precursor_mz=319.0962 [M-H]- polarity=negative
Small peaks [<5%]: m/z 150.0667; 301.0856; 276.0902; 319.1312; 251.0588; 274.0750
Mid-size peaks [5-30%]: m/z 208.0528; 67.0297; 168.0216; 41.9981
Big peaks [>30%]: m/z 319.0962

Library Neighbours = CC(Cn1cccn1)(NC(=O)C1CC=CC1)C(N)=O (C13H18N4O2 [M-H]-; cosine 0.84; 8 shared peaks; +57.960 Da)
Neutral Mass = 320.1040
Formula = C15H17ClN4O2
Rdbe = 9
Smiles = c1cc(Cl)c(C)cc1C(=O)NC(C)(Cn1cccn1)C(N)=O
Instrument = Orbitrap ID-X
Collision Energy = NCE 20%
